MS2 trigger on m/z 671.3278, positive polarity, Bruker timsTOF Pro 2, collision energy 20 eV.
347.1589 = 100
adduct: [2M+Na]+
formula: C17H20N6O
fragments: 347.1589 C17H20N6NaO+
rdbe: 11
